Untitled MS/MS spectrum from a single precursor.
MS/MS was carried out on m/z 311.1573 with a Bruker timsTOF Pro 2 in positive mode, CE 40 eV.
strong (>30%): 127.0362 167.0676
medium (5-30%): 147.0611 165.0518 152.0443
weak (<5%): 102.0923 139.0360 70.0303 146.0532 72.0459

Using [M+H]+, the arithmetic 311.1573 - 1.0073 gives 310.1500 Da for M.
Accurate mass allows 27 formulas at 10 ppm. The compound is C16H20F2N2O2 (+2.4 ppm, 7 rings plus double bonds).
Consistent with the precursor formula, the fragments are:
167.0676 C10H9F2+, loss of C6H12N2O2
165.0518 C10H7F2+, loss of C6H14N2O2
152.0443 C9H6F2+, loss of C7H15N2O2
139.0360 C8H5F2+, loss of C8H16N2O2
127.0362 C7H5F2+, loss of C9H16N2O2
102.0923 C5H12NO+, loss of C11H9F2NO
Pieces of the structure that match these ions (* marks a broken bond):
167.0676 *C(c1cc(F)ccc1F)C1CC1
165.0518 *C(c1cc(F)ccc1F)C1CC1
127.0362 *C(*)c1cc(F)ccc1F
102.0923 *N1CCOCC1C
Formula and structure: C16H20F2N2O2; CC1COCCN1C(=O)NC(c1cc(F)ccc1F)C1CC1
